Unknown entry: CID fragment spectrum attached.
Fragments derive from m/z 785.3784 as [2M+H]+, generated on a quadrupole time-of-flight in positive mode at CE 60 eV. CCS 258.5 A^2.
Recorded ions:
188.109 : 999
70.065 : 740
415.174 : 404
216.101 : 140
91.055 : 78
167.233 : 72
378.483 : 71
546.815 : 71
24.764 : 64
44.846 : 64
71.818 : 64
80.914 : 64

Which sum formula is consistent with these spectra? C22H24N4O3. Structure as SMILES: O=C(Nc1cccc(N2CCNC2=O)c1)C1CCCN1C(=O)Cc1ccccc1. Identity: N-[3-(2-oxoimidazolidin-1-yl)phenyl]-1-(2-phenylacetyl)pyrrolidine-2-carboxamide.
